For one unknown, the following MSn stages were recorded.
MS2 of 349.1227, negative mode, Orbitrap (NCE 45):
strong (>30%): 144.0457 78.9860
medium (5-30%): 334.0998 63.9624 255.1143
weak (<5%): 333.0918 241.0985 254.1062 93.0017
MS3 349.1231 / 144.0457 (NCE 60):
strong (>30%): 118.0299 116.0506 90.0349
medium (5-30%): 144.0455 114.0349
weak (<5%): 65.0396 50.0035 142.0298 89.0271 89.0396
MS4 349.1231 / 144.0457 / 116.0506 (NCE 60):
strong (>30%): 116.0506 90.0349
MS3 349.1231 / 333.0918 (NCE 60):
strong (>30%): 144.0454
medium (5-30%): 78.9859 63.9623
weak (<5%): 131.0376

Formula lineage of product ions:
C17H21N2O4S-, minus C8H15NO3S gives C9H6NO-, minus CO gives C8H6N-
C17H21N2O4S-, minus CH4 gives C16H17N2O4S-
Precursor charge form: [M-H]-
Assigned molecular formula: C17H22N2O4S
Best-matching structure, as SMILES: COc1ccc2[nH]cc(CC(=O)N3CCC(CS(C)(=O)=O)C3)c2c1
